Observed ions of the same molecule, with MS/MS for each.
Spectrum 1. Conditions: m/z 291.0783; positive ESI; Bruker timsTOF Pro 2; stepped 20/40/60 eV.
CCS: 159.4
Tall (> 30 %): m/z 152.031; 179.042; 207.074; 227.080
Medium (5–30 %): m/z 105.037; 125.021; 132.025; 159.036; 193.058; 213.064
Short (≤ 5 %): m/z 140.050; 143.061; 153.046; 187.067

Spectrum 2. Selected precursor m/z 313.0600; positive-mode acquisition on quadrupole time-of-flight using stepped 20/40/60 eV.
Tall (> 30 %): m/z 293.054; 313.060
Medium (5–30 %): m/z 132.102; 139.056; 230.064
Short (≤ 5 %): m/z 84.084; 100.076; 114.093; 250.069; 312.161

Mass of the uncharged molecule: 290.0710 from 291.0783 as [M+H]+; 290.0708 from 313.0600 as [M+Na]+.
Candidate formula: C12H13F3N2OS. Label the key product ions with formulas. from the [M+Na]+ precursor, 293.054 C12H12F2N2NaOS+. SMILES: CC(CS(C)=O)Nc1cc(C#N)ccc1C(F)(F)F.
